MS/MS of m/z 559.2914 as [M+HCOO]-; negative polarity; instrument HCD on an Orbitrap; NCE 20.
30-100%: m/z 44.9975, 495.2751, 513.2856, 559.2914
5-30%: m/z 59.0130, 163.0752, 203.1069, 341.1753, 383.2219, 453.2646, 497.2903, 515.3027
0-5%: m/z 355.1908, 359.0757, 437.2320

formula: C30H42O7
class: Lipids and lipid-like molecules / Steroids and steroid derivatives
name: Cucurbitacin I
smiles: CC(C)(O)C=CC(=O)C(C)(O)C1C(O)CC2(C)C3CC=C4C(C=C(O)C(=O)C4(C)C)C3(C)C(=O)CC12C
main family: Cucurbitaceae
